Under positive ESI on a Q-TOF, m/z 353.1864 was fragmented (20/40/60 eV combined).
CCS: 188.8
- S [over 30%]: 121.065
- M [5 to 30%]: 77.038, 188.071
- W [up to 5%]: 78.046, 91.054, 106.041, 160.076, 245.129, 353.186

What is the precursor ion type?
[M+H]+
Can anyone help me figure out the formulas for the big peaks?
245.129 C14H17N2O2+, 188.071 C11H10NO2+, 121.065 C8H9O+, 91.054 C7H7+, 77.038 C6H5+
Q: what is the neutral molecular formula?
C21H24N2O3
How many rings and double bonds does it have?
11
Give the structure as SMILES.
CCN(Cc1ccc(OC)cc1)C(=O)c1cccc(N2CCCC2=O)c1
What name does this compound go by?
N-ethyl-N-[(4-methoxyphenyl)methyl]-3-(2-oxopyrrolidin-1-yl)benzamide
